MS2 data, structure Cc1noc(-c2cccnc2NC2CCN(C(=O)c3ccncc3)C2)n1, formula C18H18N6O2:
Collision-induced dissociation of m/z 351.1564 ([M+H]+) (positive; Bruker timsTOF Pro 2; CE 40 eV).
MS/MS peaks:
strong (>30%): 106.0292 [C6H4NO+] 145.0410 [C8H5N2O+] 163.0508 191.0824 196.0750 209.0830 [C12H9N4+] 224.1192
medium (5-30%): 251.1285 [C15H15N4+]
CCS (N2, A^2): 183.3
